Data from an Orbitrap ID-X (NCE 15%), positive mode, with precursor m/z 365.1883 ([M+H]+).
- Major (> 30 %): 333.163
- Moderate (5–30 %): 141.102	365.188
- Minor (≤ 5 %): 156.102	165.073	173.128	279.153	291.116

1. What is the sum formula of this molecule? C19H28N2O3S
2. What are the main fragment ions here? 333.163 C18H25N2O2S+; 279.153 C15H23N2OS+; 141.102 C7H13N2O+
3. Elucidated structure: C(=O)(Cc1ccc(SC(C)C)cc1)NCC1CCN(C(=O)OC)CC1
